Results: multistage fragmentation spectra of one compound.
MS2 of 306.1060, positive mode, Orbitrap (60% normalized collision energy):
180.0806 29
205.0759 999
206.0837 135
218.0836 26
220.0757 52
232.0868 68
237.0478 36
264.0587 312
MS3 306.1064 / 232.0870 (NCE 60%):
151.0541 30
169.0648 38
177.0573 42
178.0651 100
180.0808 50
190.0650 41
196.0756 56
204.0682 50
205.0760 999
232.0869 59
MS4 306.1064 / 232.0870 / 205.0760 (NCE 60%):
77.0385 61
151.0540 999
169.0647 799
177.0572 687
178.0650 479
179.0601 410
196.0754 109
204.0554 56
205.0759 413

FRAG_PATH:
C18H16N3S+, minus C3H6S gives C15H10N3+, minus CHN gives C14H9N2+
adduct: [M+H]+
formula: C18H15N3S
smiles: CCCSc1nnc2c3ccccc3c3ccccc3c2n1
